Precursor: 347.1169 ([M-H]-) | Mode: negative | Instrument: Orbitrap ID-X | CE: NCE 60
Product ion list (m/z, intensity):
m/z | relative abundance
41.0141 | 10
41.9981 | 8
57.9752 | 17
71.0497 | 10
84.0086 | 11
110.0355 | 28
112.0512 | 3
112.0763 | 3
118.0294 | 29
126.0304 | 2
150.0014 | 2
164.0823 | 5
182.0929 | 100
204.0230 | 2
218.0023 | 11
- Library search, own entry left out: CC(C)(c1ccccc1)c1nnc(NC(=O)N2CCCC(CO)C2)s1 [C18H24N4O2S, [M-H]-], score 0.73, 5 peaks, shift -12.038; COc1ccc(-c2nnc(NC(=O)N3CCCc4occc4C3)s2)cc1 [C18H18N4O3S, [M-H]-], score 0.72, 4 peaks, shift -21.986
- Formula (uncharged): C16H20N4O3S
- Identify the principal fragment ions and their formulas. 218.0023 C9H4N3O2S-, 84.0086 C3H2NO2-, 41.0141 CHN2-
- Any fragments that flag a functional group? 41.9981 = cyanate
- Annotated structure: c1cc(OC)ccc1-c1nnc(NC(=O)N2CC(O)C(C)(C)C2)s1
